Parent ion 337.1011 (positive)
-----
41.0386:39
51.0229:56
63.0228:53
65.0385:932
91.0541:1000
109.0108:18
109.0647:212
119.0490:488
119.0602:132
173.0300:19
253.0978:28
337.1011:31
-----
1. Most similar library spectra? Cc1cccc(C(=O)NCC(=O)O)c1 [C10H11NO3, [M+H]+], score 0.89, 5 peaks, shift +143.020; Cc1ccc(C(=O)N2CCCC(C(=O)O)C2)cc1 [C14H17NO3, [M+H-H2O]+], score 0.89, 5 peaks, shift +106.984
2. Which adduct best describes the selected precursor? [M+H]+
3. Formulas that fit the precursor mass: C19H16N2O2S (+1.7 ppm), C9H20ClF2N4O3P (+2.6 ppm), C8H16ClF3N6O3 (+4.1 ppm); 46 CHNOPSFCl formulas within 5 ppm
4. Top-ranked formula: C19H16N2O2S
5. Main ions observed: 119.0602 C7H7N2+, 119.0490 C8H7O+, 91.0541 C7H7+, 51.0229 C4H3+, 41.0386 C3H5+
6. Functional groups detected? amide; benzene ring; furan; thiophene
7. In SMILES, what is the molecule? Cc1cccc(C(=O)N2N=C(c3ccco3)CC2c2cccs2)c1
8. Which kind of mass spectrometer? Orbitrap ID-X, MSn scans merged into one pseudo-MS2
9. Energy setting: stepped or merged NCE 15/20/30/40/60
